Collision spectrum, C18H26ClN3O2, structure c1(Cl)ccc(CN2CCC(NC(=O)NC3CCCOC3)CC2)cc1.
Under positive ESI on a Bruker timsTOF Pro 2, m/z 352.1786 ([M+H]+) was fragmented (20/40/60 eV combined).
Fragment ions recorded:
#1 89.039(3%) C7H5+
#2 99.000(2%)
#3 125.016(100%) C7H6Cl+
#4 208.090(19%) C12H15ClN+
#5 225.116(9%) C12H18ClN2+
#6 251.095(17%) C13H16ClN2O+
#7 352.180(61%) C18H27ClN3O2+
